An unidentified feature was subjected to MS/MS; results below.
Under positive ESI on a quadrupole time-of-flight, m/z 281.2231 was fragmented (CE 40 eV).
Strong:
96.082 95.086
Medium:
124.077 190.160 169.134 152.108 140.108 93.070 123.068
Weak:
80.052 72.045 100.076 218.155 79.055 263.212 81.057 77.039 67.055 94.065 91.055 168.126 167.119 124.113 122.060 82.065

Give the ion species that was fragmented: [M+H]+. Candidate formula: C16H28N2O2. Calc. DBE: 4. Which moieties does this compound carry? amide, alcohol, tertiary amine, piperidine. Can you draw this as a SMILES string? CN(C)C(=O)CC1(O)CCCN(CC2=CCCCC2)C1.
